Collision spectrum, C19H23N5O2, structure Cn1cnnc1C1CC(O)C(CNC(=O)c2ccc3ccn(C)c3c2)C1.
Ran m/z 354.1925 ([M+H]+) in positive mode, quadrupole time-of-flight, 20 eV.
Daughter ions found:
158.0604 100 C10H8NO+
162.1033 3 C9H12N3+
179.1294 8 C9H15N4+
180.1136 3 C9H14N3O+
336.1827 18 C19H22N5O+
354.1932 80 C19H24N5O2+
CCS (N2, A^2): 189.4
